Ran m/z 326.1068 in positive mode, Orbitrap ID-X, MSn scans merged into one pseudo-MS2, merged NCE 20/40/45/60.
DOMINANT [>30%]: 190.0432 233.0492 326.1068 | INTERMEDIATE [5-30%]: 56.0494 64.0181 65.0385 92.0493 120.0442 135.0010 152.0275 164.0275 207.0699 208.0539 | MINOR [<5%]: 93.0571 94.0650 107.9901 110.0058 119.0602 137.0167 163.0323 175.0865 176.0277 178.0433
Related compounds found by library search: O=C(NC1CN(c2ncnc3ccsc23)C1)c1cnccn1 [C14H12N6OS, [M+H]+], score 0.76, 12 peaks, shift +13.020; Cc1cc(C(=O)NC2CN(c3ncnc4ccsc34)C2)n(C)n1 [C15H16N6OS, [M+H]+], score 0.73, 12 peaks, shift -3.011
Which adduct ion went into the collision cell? [M+H]+
Formula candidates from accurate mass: C16H15N5OS (-0.6 ppm), C12H18ClF2N3O3 (-2.9 ppm), C10H18Cl2FN7 (+3.2 ppm), C13H16FN5O2S (-4.2 ppm); 28 CHNOPSFCl formulas within 5 ppm
From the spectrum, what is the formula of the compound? C16H15N5OS
Ion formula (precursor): C16H16N5OS+
MS2 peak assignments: 233.0492 C10H9N4OS+; 190.0432 C9H8N3S+; 56.0494 C3H6N+
Translate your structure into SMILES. O=C(Cc1cccnc1)NC1CN(c2ncnc3ccsc23)C1
